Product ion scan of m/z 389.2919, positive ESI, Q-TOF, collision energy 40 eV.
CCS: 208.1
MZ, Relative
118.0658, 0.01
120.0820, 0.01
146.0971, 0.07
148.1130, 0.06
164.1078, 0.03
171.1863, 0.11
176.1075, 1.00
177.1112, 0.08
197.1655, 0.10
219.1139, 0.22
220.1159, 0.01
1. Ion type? [M+H]+
2. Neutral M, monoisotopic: 388.2838
3. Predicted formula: C22H36N4O2
4. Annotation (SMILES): N(Cc1ccccc1N1CCOCC1)C(=O)N1CCN(CCC(C)(C)C)CC1
